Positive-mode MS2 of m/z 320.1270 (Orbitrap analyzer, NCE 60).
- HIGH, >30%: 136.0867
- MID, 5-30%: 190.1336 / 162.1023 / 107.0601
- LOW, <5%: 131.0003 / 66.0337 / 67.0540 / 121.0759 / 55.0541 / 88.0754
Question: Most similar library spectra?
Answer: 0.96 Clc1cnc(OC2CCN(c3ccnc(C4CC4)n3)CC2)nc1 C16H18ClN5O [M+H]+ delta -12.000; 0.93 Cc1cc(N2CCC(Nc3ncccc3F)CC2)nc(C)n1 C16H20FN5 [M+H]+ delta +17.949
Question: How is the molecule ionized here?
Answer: [M+H]+
Question: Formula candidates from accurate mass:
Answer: C15H18ClN5O (-0.8 ppm), C11H19FN5O3P (-3.9 ppm), C13H22NO6P (+3.9 ppm); 26 CHNOPSFCl formulas within 5 ppm
Question: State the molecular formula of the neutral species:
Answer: C15H18ClN5O
Question: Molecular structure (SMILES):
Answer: Cc1cc(N2CCC(Oc3ncc(Cl)cn3)CC2)nc(C)n1
